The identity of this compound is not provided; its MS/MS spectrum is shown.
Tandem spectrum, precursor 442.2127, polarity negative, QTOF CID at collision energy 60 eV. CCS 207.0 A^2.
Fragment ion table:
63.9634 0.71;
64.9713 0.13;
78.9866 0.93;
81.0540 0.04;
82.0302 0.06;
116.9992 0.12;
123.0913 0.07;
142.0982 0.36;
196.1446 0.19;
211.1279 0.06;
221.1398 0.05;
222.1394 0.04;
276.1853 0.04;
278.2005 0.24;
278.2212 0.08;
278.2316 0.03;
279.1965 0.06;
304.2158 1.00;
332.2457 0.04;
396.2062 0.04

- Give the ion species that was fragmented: [M+HCOO]-
- Give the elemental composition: C18H31N5O3S
- Proposed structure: CC(C)(C)n1cc(CN2CCN(CC(=O)NC3CCS(=O)(=O)C3)CC2)cn1
- Proposed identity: 2-{4-[(1-tert-butyl-1H-pyrazol-4-yl)methyl]piperazin-1-yl}-N-(1,1-dioxo-1lambda6-thiolan-3-yl)acetamide
